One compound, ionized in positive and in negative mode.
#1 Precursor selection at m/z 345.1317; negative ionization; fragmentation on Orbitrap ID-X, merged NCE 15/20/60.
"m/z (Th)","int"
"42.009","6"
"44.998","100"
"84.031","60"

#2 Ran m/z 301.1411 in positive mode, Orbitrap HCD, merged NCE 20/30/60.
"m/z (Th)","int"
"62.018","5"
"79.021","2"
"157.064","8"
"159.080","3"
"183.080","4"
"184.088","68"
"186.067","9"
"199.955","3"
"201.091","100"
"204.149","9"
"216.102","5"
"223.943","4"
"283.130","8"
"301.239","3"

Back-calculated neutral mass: 300.1335 from 345.1317 as [M+HCOO]-; 300.1338 from 301.1411 as [M+H]+.
- Give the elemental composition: C14H16N6O2
- Fragment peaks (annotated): from the [M+H]+ precursor, 283.130 C14H15N6O+, 216.102 C13H14NO2+, 201.091 C13H13O2+, 183.080 C13H11O+, 157.064 C11H9O+
- Give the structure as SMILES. CC(O)c1ccc(-c2ccc(CNn3nnnc3N)o2)cc1
